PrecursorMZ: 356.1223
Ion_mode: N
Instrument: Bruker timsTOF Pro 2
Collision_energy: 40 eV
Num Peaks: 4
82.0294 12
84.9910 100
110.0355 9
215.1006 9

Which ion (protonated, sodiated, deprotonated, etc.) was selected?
[M-H]-
Formula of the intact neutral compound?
C16H18F3N3O3
Molecular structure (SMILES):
CCC(NCc1ccccc1OC(F)(F)F)C(=O)Nc1cc(C)on1
